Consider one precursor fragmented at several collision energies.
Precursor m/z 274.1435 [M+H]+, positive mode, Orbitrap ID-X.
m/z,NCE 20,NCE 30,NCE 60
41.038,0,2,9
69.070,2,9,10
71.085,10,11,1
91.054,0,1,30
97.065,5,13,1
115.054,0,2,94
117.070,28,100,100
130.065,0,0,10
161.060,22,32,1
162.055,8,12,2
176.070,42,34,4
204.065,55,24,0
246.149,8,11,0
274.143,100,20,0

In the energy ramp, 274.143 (C16H20NO3+) starts as the base peak and 117.070 (C9H9+) ends as it.
fragments: 246.149 C15H20NO2+; 204.065 C11H10NO3+; 176.070 C10H10NO2+; 162.055 C9H8NO2+; 161.060 C10H9O2+; 117.070 C9H9+; 115.054 C9H7+; 97.065 C6H9O+
formula: C16H19NO3
name: 2-(1-ethylcyclopropanecarbonyl)-1,2,3,4-tetrahydroisoquinoline-5-carboxylic acid
smiles: CCC1(C(=O)N2CCc3c(cccc3C(=O)O)C2)CC1
